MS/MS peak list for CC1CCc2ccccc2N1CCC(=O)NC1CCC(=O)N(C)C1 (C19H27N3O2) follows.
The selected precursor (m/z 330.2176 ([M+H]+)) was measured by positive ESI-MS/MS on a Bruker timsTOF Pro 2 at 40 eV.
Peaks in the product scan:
mass/charge | intensity | annotation
118.065 | 15 | C8H8N+
130.066 | 3 | C9H8N+
131.073 | 2 | C9H9N+
132.081 | 6 | C9H10N+
160.113 | 100 | C11H14N+
